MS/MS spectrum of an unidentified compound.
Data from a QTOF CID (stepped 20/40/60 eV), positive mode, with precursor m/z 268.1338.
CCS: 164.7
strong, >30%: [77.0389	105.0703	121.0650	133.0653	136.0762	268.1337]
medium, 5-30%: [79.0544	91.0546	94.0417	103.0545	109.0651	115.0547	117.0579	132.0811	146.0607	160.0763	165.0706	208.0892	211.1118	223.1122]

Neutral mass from [M+H]+: 268.1338 - 1.0073 = 267.1265 Da.
10 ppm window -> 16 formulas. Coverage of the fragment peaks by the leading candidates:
C14H18FNO3 -2.1 ppm, 97%
C17H17NO2 +2.2 ppm, 100%
C7H15F2N7O2 +3.7 ppm, 89%
C12H18ClN5 +5.4 ppm, 90%
C10H14FN7O +8.0 ppm, 100%
Equal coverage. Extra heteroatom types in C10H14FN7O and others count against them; C17H17NO2 stands (+2.2 ppm, RDBE 10).
Explaining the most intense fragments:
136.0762 C8H10NO+, loss of C9H8O
133.0653 C9H9O+, loss of C8H9NO
121.0650 C8H9O+, loss of C9H9NO
105.0703 C8H9+, loss of C9H9NO2
91.0546 C7H7+, loss of C10H11NO2; benzyl/tropylium
79.0544 C6H7+, loss of C11H11NO2
77.0389 C6H5+, loss of C11H13NO2; phenyl
Cleaved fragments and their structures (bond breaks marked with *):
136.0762 *NCc1cccc(OC)c1
133.0653 *C(=O)C1Cc2ccccc21
121.0650 *Cc1cccc(OC)c1
105.0703 *C1Cc2ccccc21
Identified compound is N-[(3-methoxyphenyl)methyl]bicyclo[4.2.0]octa-1,3,5-triene-7-carboxamide; C17H17NO2; COc1cccc(CNC(=O)C2Cc3ccccc32)c1
Spatial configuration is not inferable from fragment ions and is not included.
